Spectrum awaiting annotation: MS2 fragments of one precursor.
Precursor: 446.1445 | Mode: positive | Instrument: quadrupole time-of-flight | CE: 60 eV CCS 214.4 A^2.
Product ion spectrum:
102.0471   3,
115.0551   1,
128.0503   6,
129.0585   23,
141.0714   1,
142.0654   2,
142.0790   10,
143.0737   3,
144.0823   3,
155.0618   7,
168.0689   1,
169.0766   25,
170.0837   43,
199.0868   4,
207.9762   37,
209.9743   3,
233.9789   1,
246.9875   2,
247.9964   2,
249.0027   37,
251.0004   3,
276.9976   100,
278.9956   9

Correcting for [M+H]+, the parent compound comes out at 446.1445 - 1.0073 = 445.1372 Da.
Elemental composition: C22H28BrN3O2, +1.6 ppm, RDBE 10.
Going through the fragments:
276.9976 C12H10BrN2O+, loss of C10H19NO
249.0027 C11H10BrN2+, loss of C11H19NO2
170.0837 C11H10N2+, loss of C11H19BrNO2
169.0766 C11H9N2+, loss of C11H20BrNO2
129.0585 C9H7N+, loss of C13H22BrN2O2
Which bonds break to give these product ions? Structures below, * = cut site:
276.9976 *C(=O)c1ccc(-n2nc(C)c(Br)c2C)cc1
249.0027 *c1ccc(-n2nc(C)c(Br)c2C)cc1
170.0837 *c1ccc(-n2nc(C)c(*)c2C)cc1
169.0766 *c1ccc(-n2nc(C)c(*)c2C)cc1
These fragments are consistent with 1-[4-(4-bromo-3,5-dimethyl-1H-pyrazol-1-yl)benzoyl]-4-(cyclopentyloxy)piperidine, C22H28BrN3O2 (Cc1nn(-c2ccc(C(=O)N3CCC(OC4CCCC4)CC3)cc2)c(C)c1Br).
